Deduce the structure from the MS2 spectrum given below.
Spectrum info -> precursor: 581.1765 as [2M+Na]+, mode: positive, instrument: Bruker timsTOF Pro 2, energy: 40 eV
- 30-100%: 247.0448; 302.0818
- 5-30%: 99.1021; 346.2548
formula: C14H17NO3S
smiles: Cc1cscc1C(=O)N1CCC2(CC1)CC2C(=O)O
